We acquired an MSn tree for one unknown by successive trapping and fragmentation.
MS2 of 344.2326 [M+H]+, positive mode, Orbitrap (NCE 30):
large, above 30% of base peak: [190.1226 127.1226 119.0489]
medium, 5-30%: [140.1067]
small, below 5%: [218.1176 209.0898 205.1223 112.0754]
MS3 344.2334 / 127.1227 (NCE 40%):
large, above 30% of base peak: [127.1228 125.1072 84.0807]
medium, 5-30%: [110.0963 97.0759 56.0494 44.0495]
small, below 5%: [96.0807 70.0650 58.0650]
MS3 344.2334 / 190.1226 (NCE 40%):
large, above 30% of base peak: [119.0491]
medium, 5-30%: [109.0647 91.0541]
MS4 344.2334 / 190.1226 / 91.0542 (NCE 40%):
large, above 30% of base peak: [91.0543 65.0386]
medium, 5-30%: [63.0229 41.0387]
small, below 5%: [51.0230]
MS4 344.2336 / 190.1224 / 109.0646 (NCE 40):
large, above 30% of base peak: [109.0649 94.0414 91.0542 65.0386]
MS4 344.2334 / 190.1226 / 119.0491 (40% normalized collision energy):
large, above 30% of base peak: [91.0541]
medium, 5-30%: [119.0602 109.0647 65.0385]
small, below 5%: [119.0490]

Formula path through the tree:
C20H30N3O2+, minus C13H15NO2 gives C7H15N2+
C20H30N3O2+, minus C8H14N2O gives C12H16NO+, minus C5H9NO gives C7H7+
C20H30N3O2+, minus C8H14N2O gives C12H16NO+, minus C5H7N gives C7H9O+
C20H30N3O2+, minus C8H14N2O gives C12H16NO+, minus C4H9N gives C8H7O+
Q: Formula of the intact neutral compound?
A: C20H29N3O2
Q: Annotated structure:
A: Cc1ccc(C(=O)NC(C(=O)N2CCN3CCCC3C2)C(C)C)cc1
